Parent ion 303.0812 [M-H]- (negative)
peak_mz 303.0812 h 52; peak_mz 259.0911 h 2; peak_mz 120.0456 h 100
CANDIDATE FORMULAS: C15H13F5O (-0.6 ppm), C15H16N2O3S (+1.0 ppm), C10H22FO5PS (-8.2 ppm); 60 CHNOPSFCl formulas within 10 ppm
FORMULA: C15H16N2O3S
FRAGMENTS: 120.0456 C7H6NO-
NAME: 3-{[1-(5-methyl-1,3-thiazol-2-yl)propyl]carbamoyl}benzoic acid
SMILES: CCC(NC(=O)c1cccc(C(=O)O)c1)c1ncc(C)s1
INSTRUMENT: Bruker timsTOF Pro 2
COLLISION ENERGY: 20 eV
CCS: 183.2
